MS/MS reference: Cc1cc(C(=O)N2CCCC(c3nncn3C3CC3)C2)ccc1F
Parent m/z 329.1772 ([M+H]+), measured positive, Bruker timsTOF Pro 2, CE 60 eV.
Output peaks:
++ (5-30%) at m/z 83.0291.
+++ (above 30% of base peak) at m/z 109.0453; 137.0402.
